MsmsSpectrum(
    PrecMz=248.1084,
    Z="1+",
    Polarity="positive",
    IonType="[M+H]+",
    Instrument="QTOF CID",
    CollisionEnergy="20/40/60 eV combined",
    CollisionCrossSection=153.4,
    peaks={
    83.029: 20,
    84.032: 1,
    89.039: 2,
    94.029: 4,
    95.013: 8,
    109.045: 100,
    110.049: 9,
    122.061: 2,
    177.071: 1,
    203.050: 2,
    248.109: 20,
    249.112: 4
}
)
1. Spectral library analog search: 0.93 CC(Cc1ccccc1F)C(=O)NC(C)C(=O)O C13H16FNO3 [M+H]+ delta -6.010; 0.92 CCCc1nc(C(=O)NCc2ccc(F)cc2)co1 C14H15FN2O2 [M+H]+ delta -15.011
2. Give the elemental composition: C14H14FNO2
3. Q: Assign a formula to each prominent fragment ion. 109.045 C7H6F+; 95.013 C5H3O2+; 94.029 C5H4NO+
4. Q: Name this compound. N-ethyl-N-[(3-fluorophenyl)methyl]furan-3-carboxamide
5. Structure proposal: CCN(Cc1cccc(F)c1)C(=O)c1ccoc1
